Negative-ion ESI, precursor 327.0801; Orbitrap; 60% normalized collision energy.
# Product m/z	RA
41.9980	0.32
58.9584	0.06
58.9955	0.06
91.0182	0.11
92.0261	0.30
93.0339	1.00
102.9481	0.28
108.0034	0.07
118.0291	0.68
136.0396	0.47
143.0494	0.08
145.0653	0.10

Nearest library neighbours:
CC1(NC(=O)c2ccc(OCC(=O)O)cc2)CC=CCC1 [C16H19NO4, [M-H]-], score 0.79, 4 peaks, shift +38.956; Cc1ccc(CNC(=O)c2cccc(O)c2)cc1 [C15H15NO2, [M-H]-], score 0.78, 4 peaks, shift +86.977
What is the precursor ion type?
[M-H]-
Neutral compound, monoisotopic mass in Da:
328.0882
What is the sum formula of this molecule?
C17H16N2O3S
Fragment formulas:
136.0396 C7H6NO2-; 118.0291 C7H4NO-; 93.0339 C6H5O-
What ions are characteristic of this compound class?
41.9980 = cyanate
In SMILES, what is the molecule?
O=C(NN=Cc1cccc(OC2CSC2)c1)c1ccccc1O
